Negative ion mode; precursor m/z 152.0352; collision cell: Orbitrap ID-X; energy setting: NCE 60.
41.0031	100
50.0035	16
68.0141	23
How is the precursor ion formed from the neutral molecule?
[M-H]-
From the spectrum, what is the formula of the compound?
C7H7NO3
Assigned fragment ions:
68.0141 C3H2NO-; 50.0035 C3N-
RDBE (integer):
5
In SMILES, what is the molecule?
O=C(O)c1conc1C1CC1
